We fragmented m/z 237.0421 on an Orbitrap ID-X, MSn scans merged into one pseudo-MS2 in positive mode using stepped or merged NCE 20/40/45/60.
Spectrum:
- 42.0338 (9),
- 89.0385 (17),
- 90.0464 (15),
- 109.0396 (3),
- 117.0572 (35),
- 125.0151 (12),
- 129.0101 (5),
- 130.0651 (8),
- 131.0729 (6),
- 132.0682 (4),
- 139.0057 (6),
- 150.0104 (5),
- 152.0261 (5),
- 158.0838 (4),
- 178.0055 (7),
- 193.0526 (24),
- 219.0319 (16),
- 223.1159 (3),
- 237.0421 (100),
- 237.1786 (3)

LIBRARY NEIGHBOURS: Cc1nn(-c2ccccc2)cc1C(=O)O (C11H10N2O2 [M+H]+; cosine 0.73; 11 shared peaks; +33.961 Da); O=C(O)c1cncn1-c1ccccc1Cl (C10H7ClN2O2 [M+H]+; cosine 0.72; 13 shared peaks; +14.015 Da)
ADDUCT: [M+H]+
CANDIDATE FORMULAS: C8H13Cl2F3 (+0.8 ppm), C10H9N2O3P (-1.1 ppm), C11H9ClN2O2 (-1.8 ppm); 11 CHNOPSFCl formulas within 5 ppm
FORMULA: C11H9ClN2O2
FRAGMENTS: 219.0319 C11H8ClN2O+, 193.0526 C10H10ClN2+, 158.0838 C10H10N2+, 125.0151 C7H6Cl+
DIAGNOSTIC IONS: 125.0151 = chlorobenzyl
SMILES: Cc1nn(-c2ccc(Cl)cc2)cc1C(=O)O
